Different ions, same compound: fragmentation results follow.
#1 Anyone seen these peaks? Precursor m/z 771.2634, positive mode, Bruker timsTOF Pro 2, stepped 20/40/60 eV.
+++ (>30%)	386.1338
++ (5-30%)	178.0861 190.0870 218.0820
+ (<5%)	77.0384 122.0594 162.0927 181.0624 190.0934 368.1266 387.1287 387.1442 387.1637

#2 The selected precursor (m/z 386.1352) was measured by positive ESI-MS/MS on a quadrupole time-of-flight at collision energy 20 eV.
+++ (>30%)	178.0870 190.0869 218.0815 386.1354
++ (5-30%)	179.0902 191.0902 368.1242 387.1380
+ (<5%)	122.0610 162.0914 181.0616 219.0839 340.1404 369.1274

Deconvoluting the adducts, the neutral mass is 385.1281 from 771.2634 as [2M+H]+, 385.1279 from 386.1352 as [M+H]+.
{"formula": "C19H19N3O6", "fragments": "from the [M+H]+ precursor, 368.1242 C19H18N3O5+; 218.0815 C12H12NO3+; 190.0869 C11H12NO2+; 178.0870 C10H12NO2+; 162.0914 C10H12NO+", "smiles": "COc1ccc([N+](=O)[O-])cc1NC(=O)COc1cccc(N2CCCC2=O)c1", "name": "N-(2-methoxy-5-nitrophenyl)-2-[3-(2-oxopyrrolidin-1-yl)phenoxy]acetamide"}
